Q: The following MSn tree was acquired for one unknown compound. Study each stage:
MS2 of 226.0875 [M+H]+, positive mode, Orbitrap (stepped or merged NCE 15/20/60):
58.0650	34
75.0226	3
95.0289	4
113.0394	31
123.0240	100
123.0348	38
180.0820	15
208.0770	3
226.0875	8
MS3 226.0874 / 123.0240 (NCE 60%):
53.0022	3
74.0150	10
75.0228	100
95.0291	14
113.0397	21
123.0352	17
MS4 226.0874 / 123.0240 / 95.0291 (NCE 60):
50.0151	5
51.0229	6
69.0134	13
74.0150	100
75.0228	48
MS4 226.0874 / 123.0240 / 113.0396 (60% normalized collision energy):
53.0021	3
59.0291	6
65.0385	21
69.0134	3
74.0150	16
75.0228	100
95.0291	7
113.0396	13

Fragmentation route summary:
C11H13FNO3+, minus C4H9NO2 gives C7H4FO+, minus CO gives C6H4F+
{"formula": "C11H12FNO3", "smiles": "CC(C)(NC(=O)c1ccc(F)cc1)C(=O)O"}
